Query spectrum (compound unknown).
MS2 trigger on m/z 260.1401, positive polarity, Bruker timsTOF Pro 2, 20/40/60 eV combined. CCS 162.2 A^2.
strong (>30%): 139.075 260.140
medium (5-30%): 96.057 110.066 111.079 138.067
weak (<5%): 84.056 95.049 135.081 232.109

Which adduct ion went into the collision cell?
[M+H]+
Assign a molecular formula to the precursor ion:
C14H18N3O2+
What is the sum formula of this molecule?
C14H17N3O2
Number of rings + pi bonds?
8
Output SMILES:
CCc1ccccc1OCc1nnc2n1CCOC2
